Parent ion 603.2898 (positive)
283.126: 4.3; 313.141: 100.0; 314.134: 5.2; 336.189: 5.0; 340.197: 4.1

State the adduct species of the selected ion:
[2M+Na]+
Molecular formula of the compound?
C13H18N6O2
In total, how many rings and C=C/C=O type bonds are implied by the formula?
8
Instrument:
Bruker timsTOF Pro 2
Which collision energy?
20/40/60 eV combined
CCS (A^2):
233.9
